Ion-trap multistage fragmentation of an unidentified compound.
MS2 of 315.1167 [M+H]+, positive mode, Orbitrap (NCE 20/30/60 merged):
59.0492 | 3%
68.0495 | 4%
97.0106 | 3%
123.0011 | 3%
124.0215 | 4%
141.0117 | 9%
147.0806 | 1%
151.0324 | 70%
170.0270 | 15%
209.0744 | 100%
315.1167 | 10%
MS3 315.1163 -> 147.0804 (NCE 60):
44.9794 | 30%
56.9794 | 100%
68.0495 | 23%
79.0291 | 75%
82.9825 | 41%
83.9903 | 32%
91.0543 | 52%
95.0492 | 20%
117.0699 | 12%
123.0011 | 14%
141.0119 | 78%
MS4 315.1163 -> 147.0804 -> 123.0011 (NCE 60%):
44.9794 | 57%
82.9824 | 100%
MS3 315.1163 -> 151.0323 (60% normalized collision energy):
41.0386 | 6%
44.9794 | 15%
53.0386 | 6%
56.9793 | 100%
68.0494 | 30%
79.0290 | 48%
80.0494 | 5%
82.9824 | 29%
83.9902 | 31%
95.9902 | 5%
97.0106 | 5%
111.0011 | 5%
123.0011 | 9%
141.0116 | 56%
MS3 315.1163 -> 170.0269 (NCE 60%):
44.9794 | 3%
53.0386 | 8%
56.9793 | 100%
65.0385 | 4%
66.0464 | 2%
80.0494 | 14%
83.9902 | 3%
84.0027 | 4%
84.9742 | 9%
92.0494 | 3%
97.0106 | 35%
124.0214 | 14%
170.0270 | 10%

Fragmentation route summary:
C17H19N2O2S+ -(C7H8N2OS)-> C10H11O+
C17H19N2O2S+ -(C10H12O2)-> C7H7N2S+
FORMULA	C17H18N2O2S
SMILES	C1CC1c1nc(C(=O)N2Cc3ccccc3OCC2C)cs1
NAME	4-(2-cyclopropyl-1,3-thiazole-4-carbonyl)-3-methyl-2,3,4,5-tetrahydro-1,4-benzoxazepine
